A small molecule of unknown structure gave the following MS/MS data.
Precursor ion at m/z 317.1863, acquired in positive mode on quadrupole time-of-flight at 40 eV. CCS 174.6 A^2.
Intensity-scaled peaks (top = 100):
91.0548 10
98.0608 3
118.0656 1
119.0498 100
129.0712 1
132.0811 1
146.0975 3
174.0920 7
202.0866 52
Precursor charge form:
[M+H]+
Substructure-indicative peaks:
91.0548 = benzyl/tropylium
What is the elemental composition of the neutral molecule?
C18H24N2O3
Groups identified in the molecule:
amide, lactam, benzene ring
Which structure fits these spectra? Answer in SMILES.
CC1CN(C(=O)c2cccc(CN3CCCC3=O)c2)CCCO1
